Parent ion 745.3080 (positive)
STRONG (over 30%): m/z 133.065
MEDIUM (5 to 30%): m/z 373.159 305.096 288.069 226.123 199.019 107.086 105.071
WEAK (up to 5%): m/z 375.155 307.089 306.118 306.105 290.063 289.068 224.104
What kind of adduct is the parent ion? [2M+H]+. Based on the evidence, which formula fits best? C20H24N2O3S. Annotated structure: c1(S(=O)(=O)NC2CCCC2)ccc(NC(=O)c2cc(C)ccc2C)cc1. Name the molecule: N-[4-(cyclopentylsulfamoyl)phenyl]-2,5-dimethylbenzamide. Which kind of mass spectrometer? Bruker timsTOF Pro 2. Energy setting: 60 eV. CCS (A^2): 275.7.
